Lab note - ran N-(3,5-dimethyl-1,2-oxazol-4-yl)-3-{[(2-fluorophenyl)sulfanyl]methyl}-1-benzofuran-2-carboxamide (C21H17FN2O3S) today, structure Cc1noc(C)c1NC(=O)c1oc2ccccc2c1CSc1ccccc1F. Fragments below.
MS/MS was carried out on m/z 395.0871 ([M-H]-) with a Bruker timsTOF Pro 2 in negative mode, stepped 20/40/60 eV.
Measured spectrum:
```text
> 127.002 1.00 C6H4FS-
> 184.041 0.08
> 226.052 0.11 C13H8NO3-
> 237.039 0.04
> 395.088 0.11 C21H16FN2O3S-
```
CCS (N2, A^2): 192.0
